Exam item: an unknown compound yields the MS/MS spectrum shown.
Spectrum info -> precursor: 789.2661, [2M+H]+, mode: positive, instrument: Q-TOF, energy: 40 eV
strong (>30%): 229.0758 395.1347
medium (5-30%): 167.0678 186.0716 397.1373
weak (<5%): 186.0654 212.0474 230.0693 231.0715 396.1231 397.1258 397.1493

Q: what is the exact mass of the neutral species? 394.1275. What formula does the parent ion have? C36H41F4N8O4S2+. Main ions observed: 395.1347 C18H21F2N4O2S+. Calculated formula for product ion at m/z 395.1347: C18H21F2N4O2S+. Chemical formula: C18H20F2N4O2S. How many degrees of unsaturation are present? 10. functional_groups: urea; benzene ring; aryl fluoride. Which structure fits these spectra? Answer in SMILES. O=C(Nc1nnc(C2CCOCC2)s1)NC1(c2c(F)cccc2F)CCC1.
